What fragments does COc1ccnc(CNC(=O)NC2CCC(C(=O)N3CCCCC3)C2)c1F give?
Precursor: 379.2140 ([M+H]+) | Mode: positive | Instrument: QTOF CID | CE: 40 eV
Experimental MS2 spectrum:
Mz = [69.070,86.097,112.076,128.051,140.051,157.078,180.139,183.057,197.165,223.145];
height = [4,26,49,4,61,65,100,26,11,59];
assignment = ["C5H9+","C5H12N+","C6H10NO+","C6H7FNO+","C7H7FNO+","C7H10FN2O+","","C8H8FN2O2+","C11H21N2O+","C12H19N2O2+"]
CCS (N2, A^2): 197.7
